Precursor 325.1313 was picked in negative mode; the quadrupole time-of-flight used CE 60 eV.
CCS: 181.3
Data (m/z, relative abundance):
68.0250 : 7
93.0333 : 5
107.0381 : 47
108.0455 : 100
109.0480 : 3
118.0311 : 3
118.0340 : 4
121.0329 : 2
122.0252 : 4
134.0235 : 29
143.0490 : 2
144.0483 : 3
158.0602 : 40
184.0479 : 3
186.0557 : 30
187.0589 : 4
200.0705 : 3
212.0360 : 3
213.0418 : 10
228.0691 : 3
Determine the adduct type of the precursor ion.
[M-H]-
Which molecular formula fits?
C17H18N4O3
Identify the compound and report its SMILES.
O(CCn1cncn1)c1cccc(NC(=O)c2cc(C)oc2C)c1
